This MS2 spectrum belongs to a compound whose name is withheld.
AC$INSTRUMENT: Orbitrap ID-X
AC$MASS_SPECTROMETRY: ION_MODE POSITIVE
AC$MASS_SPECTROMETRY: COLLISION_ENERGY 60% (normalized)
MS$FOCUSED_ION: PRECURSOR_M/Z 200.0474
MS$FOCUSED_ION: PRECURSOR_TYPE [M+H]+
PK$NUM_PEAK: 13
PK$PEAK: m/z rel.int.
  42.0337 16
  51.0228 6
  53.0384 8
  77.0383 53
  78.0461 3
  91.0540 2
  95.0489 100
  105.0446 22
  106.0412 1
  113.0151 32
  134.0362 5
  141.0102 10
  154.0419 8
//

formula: C9H10ClNO2
smiles: CNC(C(=O)O)c1ccccc1Cl
name: (R)-2-(2-Chlorophenyl)-2-(methylamino)acetic acid
